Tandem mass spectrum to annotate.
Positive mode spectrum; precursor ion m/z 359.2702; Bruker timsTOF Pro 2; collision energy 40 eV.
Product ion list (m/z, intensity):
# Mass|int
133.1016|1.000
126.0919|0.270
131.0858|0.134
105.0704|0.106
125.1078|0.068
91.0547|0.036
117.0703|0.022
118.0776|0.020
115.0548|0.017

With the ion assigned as [M+H]+, the free molecule has mass 359.2702 - 1.0073 = 358.2629.
Searched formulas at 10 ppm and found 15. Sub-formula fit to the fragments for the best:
C22H34N2O2 +2.5 ppm, 99%
C15H31FN8O +6.8 ppm, 90%
C27H34 -8.7 ppm, 79%
C18H30N8 +10.0 ppm, 83%
Preferred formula C22H34N2O2 -- +2.5 ppm, RDBE 7, strongest fragment support.
Here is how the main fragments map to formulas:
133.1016 C10H13+, loss of C12H22N2O2
131.0858 C10H11+, loss of C12H24N2O2
126.0919 C7H12NO+, loss of C15H23NO
125.1078 C7H13N2+, loss of C15H22O2
105.0704 C8H9+, loss of C14H26N2O2
91.0547 C7H7+, loss of C15H28N2O2; benzyl/tropylium
Substructures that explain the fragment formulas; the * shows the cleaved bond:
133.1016 *C(C)c1c(C)cccc1C
131.0858 *C(C)c1c(C)cccc1C
105.0704 *c1c(C)cccc1C
Match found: C22H34N2O2 / Cc1cccc(C)c1C(C)NC(=O)C1CCC(NC(=O)C(C)(C)C)CC1
